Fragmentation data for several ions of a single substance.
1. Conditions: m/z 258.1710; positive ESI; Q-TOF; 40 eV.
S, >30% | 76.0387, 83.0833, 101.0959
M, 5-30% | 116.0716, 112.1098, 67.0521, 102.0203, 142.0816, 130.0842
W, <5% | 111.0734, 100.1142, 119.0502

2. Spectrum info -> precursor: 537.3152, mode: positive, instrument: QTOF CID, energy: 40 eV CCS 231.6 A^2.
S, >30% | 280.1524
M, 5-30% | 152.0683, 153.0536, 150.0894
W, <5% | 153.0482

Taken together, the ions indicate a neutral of 257.1637 from 258.1710 as [M+H]+, 257.1630 from 537.3152 as [2M+Na]+.
State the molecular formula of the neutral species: C13H23NO4
Key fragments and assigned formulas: from the [2M+Na]+ precursor, 280.1524 C13H23NNaO4+; 153.0536 C8H9O3+; 152.0683 C6H11NNaO2+; 150.0894 C7H13NNaO+
Canonical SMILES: CC(C)(NC(=O)COCC1CC1)C(C)(C)C(=O)O
